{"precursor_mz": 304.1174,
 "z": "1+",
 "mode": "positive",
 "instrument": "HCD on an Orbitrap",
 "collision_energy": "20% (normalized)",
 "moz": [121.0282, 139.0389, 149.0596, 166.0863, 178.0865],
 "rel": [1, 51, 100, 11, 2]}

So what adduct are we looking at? [M+H]+. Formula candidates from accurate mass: C16H17NO5 (-1.8 ppm), C7H19F2N7S2 (-3.4 ppm), C9H17N7O3S (-4.1 ppm), C11H20F3NO3S (-4.9 ppm); 18 CHNOPSFCl formulas within 5 ppm. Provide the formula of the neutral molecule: C16H17NO5. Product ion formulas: 166.0863 C9H12NO2+; 149.0596 C9H9O2+; 139.0389 C7H7O3+. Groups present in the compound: carboxylic acid, amide, methoxy, benzene ring, furan. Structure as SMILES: COc1ccc(C)cc1C(=O)NCc1cc(C(=O)O)c(C)o1.
